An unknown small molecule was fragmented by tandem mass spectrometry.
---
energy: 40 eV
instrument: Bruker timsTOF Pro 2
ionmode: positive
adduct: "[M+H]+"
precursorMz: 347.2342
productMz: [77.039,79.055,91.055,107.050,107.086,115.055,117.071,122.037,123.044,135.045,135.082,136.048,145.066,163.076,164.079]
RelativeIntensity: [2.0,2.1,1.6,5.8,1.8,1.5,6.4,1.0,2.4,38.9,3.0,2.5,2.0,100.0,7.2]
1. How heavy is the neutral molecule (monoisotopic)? 346.2256
2. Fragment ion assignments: 163.076 C10H11O2+; 135.045 C8H7O2+; 117.071 C9H9+
3. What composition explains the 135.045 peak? C8H7O2+
4. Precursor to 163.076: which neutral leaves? C10H20N2O
5. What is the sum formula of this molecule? C20H30N2O3
6. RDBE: 7
7. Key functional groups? amide; secondary amine; benzene ring; piperidine
8. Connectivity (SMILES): CC(C)C(=O)N1CCC(NCc2cccc3c2OCCCO3)C(C)C1
9. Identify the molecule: 1-(4-{[(3,4-dihydro-2H-1,5-benzodioxepin-6-yl)methyl]amino}-3-methylpiperidin-1-yl)-2-methylpropan-1-one
